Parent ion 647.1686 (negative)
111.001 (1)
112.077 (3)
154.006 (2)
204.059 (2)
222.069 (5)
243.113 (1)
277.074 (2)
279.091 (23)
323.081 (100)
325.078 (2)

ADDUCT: [2M-H]-
FORMULA: C15H17ClN2O4
FRAGMENTS: 323.081 C15H16ClN2O4-; 279.091 C14H16ClN2O2-; 222.069 C12H13ClNO-
GROUPS: carboxylic acid; amide; benzene ring; piperidine; aryl chloride
SMILES: CNC(=O)C1CCC(C(=O)O)N(C(=O)c2ccc(Cl)cc2)C1
INSTRUMENT: Bruker timsTOF Pro 2
COLLISION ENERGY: 20/40/60 eV combined
CCS: 250.4
